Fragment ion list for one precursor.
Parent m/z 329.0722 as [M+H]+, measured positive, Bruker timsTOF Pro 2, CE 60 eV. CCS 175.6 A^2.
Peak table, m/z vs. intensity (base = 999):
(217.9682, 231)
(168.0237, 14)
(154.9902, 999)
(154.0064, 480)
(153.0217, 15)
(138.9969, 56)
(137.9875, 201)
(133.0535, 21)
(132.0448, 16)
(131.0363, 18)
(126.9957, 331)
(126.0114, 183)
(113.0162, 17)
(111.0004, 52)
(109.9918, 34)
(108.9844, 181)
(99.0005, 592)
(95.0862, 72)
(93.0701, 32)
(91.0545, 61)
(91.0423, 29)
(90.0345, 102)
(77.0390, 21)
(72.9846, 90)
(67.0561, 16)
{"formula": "C14H17ClN2O3S", "smiles": "NS(=O)(=O)c1ccc(C(=O)N2CC3CCCCC32)c(Cl)c1"}
